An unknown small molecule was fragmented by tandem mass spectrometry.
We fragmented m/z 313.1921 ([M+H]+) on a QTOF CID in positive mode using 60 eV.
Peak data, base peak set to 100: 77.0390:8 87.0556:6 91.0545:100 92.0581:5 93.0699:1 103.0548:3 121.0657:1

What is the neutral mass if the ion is [M+H]+? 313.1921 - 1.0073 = 312.1848 Da.
Candidate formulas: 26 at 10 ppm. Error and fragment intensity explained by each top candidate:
C16H25FN2O3 -0.3 ppm, 100%
C19H24N2O2 +3.3 ppm, 100%
C16H28N2O2S -7.4 ppm, 100%
C12H21FN8O +8.3 ppm, 100%
Fragment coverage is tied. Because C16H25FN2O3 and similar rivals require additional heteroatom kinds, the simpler C19H24N2O2 is chosen (+3.3 ppm; RDBE 9).
Breaking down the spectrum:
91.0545 C7H7+, loss of C12H18N2O2; benzyl/tropylium
87.0556 C3H7N2O+, loss of C16H18O
77.0390 C6H5+, loss of C13H20N2O2; phenyl
Each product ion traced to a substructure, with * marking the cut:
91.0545 *Cc1ccccc1
Spectrum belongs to 1-(2-phenoxyethyl)-3-(4-phenylbutan-2-yl)urea (C19H24N2O2); structure given as c1cccc(OCCNC(=O)NC(C)CCc2ccccc2)c1.
